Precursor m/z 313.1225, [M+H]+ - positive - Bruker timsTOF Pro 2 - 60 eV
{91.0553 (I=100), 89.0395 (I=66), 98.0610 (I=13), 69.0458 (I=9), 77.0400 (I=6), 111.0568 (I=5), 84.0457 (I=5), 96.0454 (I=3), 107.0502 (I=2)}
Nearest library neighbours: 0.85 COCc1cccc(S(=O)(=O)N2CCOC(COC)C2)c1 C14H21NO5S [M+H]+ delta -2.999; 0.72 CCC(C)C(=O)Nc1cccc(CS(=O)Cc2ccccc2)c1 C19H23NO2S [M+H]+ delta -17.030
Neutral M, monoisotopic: 312.1144
Assigned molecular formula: C14H20N2O4S
Functional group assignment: lactam, sulfonamide, benzene ring
Propose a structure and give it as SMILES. CCOCc1cccc(S(=O)(=O)NC2CC(=O)N(C)C2)c1
Can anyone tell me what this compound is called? 3-(ethoxymethyl)-N-(1-methyl-5-oxopyrrolidin-3-yl)benzene-1-sulfonamide
